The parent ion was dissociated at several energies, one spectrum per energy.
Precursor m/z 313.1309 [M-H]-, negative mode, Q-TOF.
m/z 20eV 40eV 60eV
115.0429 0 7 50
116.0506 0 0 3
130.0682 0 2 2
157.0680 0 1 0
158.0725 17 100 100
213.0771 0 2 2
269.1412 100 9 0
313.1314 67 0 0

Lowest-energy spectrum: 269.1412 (C15H17N4O-) on top. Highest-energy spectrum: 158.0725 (C9H8N3-) on top.
- Molecular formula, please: C16H18N4O3
- Deduced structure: Cc1nnc(-c2ccc(C(=O)N3CCCC(C(=O)O)C3)cc2)[nH]1
